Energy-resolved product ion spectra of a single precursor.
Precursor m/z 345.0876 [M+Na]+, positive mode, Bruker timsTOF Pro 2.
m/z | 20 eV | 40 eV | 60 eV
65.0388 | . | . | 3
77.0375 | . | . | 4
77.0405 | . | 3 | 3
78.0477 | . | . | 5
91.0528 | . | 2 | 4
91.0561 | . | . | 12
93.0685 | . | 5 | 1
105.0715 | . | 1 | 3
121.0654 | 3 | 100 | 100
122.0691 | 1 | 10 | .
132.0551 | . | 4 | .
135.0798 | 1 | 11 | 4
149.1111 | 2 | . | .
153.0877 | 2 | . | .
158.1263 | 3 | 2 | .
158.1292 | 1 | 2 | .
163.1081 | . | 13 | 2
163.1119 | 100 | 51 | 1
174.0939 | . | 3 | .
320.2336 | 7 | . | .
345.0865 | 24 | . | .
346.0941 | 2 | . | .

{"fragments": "135.0798 C9H11O+; 121.0654 C8H9O+", "formula": "C15H18N2O4S", "smiles": "CCc1ccc(C(COC)NC(=O)c2cc(C(N)=O)cs2)o1"}
